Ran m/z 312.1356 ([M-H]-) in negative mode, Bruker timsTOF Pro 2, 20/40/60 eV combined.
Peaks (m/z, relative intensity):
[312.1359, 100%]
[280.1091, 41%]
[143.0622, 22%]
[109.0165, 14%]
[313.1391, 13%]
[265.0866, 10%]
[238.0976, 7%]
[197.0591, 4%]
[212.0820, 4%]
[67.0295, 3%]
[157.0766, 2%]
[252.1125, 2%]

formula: C17H19N3O3
groups: ester, amide, methoxy, benzene ring, pyrazole
smiles: COC(=O)C1CC1C(=O)NC(C)c1cccc(-n2cccn2)c1
name: methyl 2-({1-[3-(1H-pyrazol-1-yl)phenyl]ethyl}carbamoyl)cyclopropane-1-carboxylate
